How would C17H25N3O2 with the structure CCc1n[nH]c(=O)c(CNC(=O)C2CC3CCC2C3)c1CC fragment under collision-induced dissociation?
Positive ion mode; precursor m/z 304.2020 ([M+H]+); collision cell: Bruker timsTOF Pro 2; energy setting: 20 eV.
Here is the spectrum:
95.0861   18 = C7H11+
123.0810   11 = C8H11O+
165.1027   41 = C9H13N2O+
182.1291   100 = C9H16N3O+
286.1921   10 = C17H24N3O+
304.2025   87 = C17H26N3O2+
Collision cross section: 176.4
